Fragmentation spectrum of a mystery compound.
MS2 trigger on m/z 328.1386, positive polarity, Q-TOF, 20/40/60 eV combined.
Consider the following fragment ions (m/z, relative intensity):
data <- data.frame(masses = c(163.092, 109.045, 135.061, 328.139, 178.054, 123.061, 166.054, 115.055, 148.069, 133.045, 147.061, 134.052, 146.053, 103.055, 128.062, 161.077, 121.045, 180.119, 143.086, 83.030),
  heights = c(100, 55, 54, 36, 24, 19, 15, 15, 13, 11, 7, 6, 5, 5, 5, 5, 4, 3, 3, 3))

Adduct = [M+H]+
Formula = C16H22FNO3S
Smiles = c1cccc(F)c1C1CC(C)CN1C(=O)CS(=O)(=O)CCC
